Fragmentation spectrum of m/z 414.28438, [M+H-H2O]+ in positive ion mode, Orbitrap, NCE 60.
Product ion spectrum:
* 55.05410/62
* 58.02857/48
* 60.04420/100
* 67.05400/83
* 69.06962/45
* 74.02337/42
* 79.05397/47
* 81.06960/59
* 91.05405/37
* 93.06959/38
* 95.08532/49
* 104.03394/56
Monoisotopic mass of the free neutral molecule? 431.2883
Based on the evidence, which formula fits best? C22H41NO7
Interpreted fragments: 104.03394 C3H6NO3+, 81.06960 C6H9+, 67.05400 C5H7+, 60.04420 C2H6NO+, 55.05410 C4H7+
Proposed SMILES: CCCCCCC(O)CCCCCCC=CC(O)C(OC(C)=O)C(O)C(N)C(=O)O
Compound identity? Fumifungin
